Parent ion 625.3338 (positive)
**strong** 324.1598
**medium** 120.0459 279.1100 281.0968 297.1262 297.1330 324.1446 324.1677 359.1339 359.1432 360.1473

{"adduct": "[2M+Na]+", "formula": "C15H27NO3S", "smiles": "CC1CN(C(=O)CC2CCCCC2(C)C)CCS1(=O)=O", "instrument": "Bruker timsTOF Pro 2", "collision_energy": "stepped 20/40/60 eV", "ccs": "250.6"}
